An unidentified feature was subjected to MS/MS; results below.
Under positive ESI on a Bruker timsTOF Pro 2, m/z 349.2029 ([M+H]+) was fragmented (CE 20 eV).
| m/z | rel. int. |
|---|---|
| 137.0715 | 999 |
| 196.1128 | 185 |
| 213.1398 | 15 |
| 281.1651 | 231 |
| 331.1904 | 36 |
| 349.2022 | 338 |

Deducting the [M+H]+ adduct from the precursor gives 349.2029 - 1.0073 = 348.1956 Da.
Mass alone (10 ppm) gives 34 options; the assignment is C21H24N4O, error +1.8 ppm, RDBE 12.
Sub-formulas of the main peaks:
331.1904 C21H23N4+, loss of water (H2O)
281.1651 C18H21N2O+, loss of C3H4N2
196.1128 C14H14N+, loss of C7H11N3O
137.0715 C7H9N2O+, loss of C14H16N2
Substructure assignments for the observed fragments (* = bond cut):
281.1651 *CCCC(=O)NC(Cc1ccc(C)cc1)c1ccccn1
196.1128 *C(Cc1ccc(C)cc1)c1ccccn1
137.0715 *C(=O)CCCn1cccn1
On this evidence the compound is N-[2-(4-methylphenyl)-1-(pyridin-2-yl)ethyl]-4-(1H-pyrazol-1-yl)butanamide (C21H24N4O), SMILES Cc1ccc(CC(NC(=O)CCCn2cccn2)c2ccccn2)cc1.
